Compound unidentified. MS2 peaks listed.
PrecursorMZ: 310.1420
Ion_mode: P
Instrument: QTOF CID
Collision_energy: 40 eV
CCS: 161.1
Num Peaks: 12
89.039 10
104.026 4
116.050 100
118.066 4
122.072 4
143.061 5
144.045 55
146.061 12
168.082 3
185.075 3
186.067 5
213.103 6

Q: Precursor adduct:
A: [M+H]+
Q: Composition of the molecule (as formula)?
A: C15H15N7O
Q: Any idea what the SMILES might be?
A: c1ccc(C(=O)N2CCC(n3cncn3)C2)c(-n2ccnn2)c1
Q: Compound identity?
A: 1-{1-[2-(1H-1,2,3-triazol-1-yl)benzoyl]pyrrolidin-3-yl}-1H-1,2,4-triazole
